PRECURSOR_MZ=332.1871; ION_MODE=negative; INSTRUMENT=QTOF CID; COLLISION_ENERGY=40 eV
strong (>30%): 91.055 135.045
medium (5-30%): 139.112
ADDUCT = [M-H]-
NEUTRAL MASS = 333.1940
CANDIDATE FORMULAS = C19H27NO4 (+1.1 ppm), C17H29F2NOS (+1.8 ppm), C14H28ClN5O2 (+3.7 ppm), C12H24FN7O3 (+5.7 ppm), C19H28ClN3 (-8.4 ppm); 21 CHNOPSFCl formulas within 10 ppm
FORMULA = C19H27NO4
PRECURSOR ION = C19H26NO4-
SMILES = CC(C)(C)C1OCCCC1CNC(=O)Cc1cccc(C(=O)O)c1
NAME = 3-({[(2-tert-butyloxan-3-yl)methyl]carbamoyl}methyl)benzoic acid
